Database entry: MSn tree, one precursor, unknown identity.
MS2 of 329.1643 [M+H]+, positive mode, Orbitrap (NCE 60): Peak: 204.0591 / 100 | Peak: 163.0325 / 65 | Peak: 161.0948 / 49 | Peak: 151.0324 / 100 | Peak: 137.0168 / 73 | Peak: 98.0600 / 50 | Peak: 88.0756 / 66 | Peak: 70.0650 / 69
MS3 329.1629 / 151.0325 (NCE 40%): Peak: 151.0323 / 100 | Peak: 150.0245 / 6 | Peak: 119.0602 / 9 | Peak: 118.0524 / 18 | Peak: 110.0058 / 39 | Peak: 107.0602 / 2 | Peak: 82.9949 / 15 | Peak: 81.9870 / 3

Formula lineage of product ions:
C14H25N4O3S+, minus C7H18N2O3 gives C7H7N2S+
- Formula: C14H24N4O3S
- Putative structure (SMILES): CC(C)NS(=O)(=O)c1cnccc1N1CCN(CCO)CC1
- State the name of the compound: 4-[4-(2-hydroxyethyl)-1-piperazinyl]-N-isopropyl-3-pyridinesulfonamide
